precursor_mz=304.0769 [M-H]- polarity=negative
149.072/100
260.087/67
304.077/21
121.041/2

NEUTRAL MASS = 305.0834
CANDIDATE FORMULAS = C14H15N3O3S (+2.5 ppm), C19H12FNO2 (-3.4 ppm), C9H16ClN7OS (+5.3 ppm), C8H18Cl2FN5O2 (+6.6 ppm), C14H18ClF2NS (+8.3 ppm); 52 CHNOPSFCl formulas within 10 ppm
FORMULA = C14H15N3O3S
SMILES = C(CN(CC)C(=O)c1ccc(C(=O)O)cn1)c1nccs1
INSTRUMENT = Bruker timsTOF Pro 2
COLLISION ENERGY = 20 eV
CCS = 178.6
